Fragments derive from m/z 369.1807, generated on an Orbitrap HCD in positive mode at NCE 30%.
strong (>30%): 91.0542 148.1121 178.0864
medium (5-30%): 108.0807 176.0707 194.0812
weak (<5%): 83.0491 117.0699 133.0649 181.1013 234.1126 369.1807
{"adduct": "[M+H]+", "formula": "C21H24N2O4", "fragments": "234.1126 C13H16NO3+, 194.0812 C10H12NO3+, 178.0864 C10H12NO2+, 176.0707 C10H10NO2+, 148.1121 C10H14N+, 133.0649 C9H9O+, 108.0807 C7H10N+, 91.0542 C7H7+", "diagnostic_ions": "91.0542 = benzyl/tropylium", "smiles": "c1(CNC(=O)C2OC(C)(C)OC2C(=O)NCc2ccccc2)ccccc1"}
